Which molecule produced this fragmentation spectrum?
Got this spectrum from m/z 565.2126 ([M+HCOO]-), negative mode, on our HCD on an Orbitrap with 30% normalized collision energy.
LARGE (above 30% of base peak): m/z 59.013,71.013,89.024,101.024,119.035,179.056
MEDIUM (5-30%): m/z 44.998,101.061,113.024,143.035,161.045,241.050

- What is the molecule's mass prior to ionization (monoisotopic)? 520.2156
- State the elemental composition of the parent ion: C24H37O15-
- Interpreted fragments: 179.056 C6H11O6-; 89.024 C3H5O3-; 59.013 C2H3O2-
- State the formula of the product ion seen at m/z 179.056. C6H11O6-
- To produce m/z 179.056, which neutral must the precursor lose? C18H26O9
- Can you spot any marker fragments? 113.024 = hexuronic-acid or hexose ring fragment, 59.013 = acetate or sugar cross-ring ion
- Molecular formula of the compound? C23H36O13
- Unsaturation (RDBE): 6
- What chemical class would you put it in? Prenol lipids / Terpene glycosides
- Biosynthesis-based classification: Terpenoids / Monoterpenoids / Iridoids monoterpenoids
- Can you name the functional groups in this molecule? ester, alcohol, glycoside
- Which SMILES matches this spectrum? CC(=O)OCC1(O)C(O)CC2C(COC3OC(CO)C(O)C(O)C3O)=COC(OC(=O)CC(C)C)C21
